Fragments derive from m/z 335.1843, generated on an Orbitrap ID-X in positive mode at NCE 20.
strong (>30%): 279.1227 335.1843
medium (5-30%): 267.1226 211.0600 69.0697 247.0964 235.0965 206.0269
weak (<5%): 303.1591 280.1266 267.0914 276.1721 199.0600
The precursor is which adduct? [M+H]+
Exact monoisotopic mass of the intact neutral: 334.1780
Elemental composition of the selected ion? C19H27O5+
Write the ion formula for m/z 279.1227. C15H19O5+
Which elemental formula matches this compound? C19H26O5
Structure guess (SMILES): COC(=O)c1c2c(c(OC)c3c1CCC(C)(C)O3)OC(C)(C)CC2
